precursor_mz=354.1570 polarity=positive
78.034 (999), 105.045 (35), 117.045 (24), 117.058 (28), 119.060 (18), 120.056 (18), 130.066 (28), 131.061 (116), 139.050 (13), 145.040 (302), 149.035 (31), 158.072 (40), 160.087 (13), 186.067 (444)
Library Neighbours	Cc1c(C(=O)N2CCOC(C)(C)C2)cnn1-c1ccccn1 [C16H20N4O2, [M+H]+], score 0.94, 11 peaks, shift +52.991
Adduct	[M+H]+
Formula	C18H19N5O3
Rdbe	12
Smiles	CCOC(=O)c1cc(NC(=O)c2cnn(-c3ccccn3)c2C)cn1C
Instrument	Bruker timsTOF Pro 2
Collision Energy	60 eV
Ccs	192.2
